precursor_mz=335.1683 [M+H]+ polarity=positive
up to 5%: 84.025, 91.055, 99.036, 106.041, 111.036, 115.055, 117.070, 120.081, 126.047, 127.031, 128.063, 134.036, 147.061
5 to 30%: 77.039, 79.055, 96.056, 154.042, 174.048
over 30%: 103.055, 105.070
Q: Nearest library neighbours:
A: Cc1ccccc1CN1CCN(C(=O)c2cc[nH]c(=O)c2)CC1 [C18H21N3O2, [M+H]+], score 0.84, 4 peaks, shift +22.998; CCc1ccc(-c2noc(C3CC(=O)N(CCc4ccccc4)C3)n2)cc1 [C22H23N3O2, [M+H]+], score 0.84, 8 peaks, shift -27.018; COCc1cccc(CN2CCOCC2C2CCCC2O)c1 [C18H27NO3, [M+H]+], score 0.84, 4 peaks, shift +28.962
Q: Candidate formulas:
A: C17H20F2N4O (+1.5 ppm), C14H27ClN4OS (+4.8 ppm), C10H17F3N10 (+6.1 ppm), C13H26ClF3N2O2 (-7.4 ppm), C17H25F3OS (+9.6 ppm); 39 CHNOPSFCl formulas within 10 ppm
Q: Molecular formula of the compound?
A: C17H20F2N4O
Q: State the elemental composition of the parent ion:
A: C17H21F2N4O+
Q: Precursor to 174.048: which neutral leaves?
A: C11H15N
Q: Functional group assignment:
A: urea, benzene ring, pyrazole
Q: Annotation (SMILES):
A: C=CCN(CCc1ccccc1)C(=O)Nc1ccn(CC(F)F)n1
Q: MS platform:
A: Bruker timsTOF Pro 2
Q: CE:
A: 60 eV
Q: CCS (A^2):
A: 173.3
